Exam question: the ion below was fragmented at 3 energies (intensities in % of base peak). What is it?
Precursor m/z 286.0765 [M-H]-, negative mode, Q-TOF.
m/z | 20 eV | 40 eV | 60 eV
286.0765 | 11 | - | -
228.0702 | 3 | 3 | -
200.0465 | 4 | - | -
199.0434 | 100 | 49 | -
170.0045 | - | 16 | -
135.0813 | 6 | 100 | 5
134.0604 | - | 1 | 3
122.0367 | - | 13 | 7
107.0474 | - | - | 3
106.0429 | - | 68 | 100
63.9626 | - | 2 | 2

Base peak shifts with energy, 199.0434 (C9H11O3S-) first, then 106.0429 (C7H6O-) at the top of the ramp.
Question: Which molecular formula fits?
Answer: C12H17NO5S
Question: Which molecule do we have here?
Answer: 2-(N-methyl-4-ethoxy-2-methylbenzenesulfonamido)acetic acid
Question: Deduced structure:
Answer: CCOc1ccc(S(=O)(=O)N(C)CC(=O)O)c(C)c1
